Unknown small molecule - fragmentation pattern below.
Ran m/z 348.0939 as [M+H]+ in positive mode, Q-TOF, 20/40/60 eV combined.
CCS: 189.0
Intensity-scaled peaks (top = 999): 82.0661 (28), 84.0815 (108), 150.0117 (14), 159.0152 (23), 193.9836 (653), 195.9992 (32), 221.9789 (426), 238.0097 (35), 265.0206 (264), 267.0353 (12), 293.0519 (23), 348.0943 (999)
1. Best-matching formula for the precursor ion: C17H19ClN3OS+
2. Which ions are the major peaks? 265.0206 C12H10ClN2OS+; 221.9789 C10H5ClNOS+; 195.9992 C9H7ClNS+; 193.9836 C9H5ClNS+; 84.0815 C5H10N+
3. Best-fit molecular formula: C17H18ClN3OS
4. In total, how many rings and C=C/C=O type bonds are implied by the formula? 10
5. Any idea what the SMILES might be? O=C(c1cnc(-c2ccccc2Cl)s1)N1CCN2CCC1CC2
